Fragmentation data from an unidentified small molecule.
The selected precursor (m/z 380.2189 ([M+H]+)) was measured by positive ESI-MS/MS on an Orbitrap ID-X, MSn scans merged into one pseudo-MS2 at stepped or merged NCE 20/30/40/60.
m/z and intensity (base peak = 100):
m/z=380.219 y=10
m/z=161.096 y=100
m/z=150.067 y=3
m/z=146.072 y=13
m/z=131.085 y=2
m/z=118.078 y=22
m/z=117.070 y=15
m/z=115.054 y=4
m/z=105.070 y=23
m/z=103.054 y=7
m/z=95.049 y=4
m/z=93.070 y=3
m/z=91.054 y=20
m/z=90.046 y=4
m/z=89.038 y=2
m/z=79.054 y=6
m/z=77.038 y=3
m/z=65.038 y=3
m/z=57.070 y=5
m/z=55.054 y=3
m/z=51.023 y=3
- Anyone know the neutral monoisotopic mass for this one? 379.2121
- What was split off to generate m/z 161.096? C9H13N7
- Key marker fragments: 77.038 = phenyl, 57.070 = butyl cation
- What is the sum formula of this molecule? C20H25N7O
- What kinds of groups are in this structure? amide, benzene ring, piperazine, pyrimidine
- Proposed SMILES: C1CN(c2ncnc3c2nnn3C)CCN1C(=O)c1ccc(C(C)(C)C)cc1
